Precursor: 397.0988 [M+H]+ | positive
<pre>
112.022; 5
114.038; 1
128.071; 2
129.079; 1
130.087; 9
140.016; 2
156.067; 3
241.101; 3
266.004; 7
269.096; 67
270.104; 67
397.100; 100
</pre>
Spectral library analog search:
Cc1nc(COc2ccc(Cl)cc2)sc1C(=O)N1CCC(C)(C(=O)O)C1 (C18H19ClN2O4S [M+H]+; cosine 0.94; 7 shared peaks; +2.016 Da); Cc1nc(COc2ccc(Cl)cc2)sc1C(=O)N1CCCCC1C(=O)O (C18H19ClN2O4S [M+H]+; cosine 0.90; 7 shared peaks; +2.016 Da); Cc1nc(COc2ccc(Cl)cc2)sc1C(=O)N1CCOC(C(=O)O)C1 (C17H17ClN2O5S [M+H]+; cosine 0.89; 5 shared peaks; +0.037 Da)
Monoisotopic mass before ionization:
396.0911
Formulas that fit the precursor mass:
C18H21ClN2O4S (+1.2 ppm), C17H21F4O2PS (-5.2 ppm), C16H24Cl2FN2O2P (-5.4 ppm), C16H14F2N4O6 (+8.5 ppm), C12H13FN10O3S (+9.7 ppm); 209 CHNOPSFCl formulas within 10 ppm
Give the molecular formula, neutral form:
C18H21ClN2O4S
Which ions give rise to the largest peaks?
266.004 C12H9ClNO2S+; 130.087 C6H12NO2+; 112.022 C5H6NS+
Any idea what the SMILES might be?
Cc1nc(COc2ccc(Cl)cc2)sc1C(=O)N1CC(CO)OCC1C
Which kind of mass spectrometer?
Bruker timsTOF Pro 2
CE:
20 eV
CCS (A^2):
197.9
